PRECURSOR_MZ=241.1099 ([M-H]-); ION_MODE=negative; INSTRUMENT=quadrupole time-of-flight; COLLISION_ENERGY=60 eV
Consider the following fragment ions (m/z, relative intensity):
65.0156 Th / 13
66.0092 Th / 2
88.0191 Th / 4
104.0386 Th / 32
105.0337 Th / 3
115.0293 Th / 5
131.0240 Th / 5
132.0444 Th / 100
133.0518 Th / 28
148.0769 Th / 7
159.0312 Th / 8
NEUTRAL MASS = 242.1168
FORMULA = C13H14N4O
SMILES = O=C(Nc1ccc2[nH]nnc2c1)C1C2CCCC21
